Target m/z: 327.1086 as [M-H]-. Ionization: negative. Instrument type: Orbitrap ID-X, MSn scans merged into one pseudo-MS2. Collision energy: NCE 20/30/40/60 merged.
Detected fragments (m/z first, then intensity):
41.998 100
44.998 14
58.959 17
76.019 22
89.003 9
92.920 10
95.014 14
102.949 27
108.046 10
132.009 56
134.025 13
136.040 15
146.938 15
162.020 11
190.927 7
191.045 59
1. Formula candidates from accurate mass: C9H18F6N4S (+0.7 ppm), C10H17N8O3P (-0.8 ppm), C8H17F5N4O4 (-3.4 ppm), C16H16N4O4 (-3.9 ppm), C19H18ClFN2 (+4.9 ppm); 31 CHNOPSFCl formulas within 5 ppm
2. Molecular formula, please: C16H16N4O4
3. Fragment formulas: 191.045 C9H7N2O3-; 162.020 C8H4NO3-; 136.040 C7H6NO2-; 134.025 C7H4NO2-; 132.009 C7H2NO2-; 76.019 C5H2N-; 44.998 CHO2-; 41.998 CNO-
4. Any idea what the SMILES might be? O=C(Nc1ccc2c(c1)OCO2)N1CC(c2nc(C3CC3)no2)C1
